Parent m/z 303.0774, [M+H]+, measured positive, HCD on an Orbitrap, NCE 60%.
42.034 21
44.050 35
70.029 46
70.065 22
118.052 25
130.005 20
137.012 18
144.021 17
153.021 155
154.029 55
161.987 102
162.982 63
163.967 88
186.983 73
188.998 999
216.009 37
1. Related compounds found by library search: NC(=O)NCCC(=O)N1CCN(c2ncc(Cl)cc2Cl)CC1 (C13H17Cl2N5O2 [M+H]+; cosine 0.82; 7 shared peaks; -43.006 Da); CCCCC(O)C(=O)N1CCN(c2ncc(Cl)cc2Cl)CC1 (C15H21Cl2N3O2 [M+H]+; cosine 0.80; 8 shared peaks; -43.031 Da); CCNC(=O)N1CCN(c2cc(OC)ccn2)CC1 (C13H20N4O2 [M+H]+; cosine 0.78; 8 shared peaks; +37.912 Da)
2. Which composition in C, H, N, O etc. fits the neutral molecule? C12H16Cl2N4O
3. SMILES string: CCNC(=O)N1CCN(c2ncc(Cl)cc2Cl)CC1
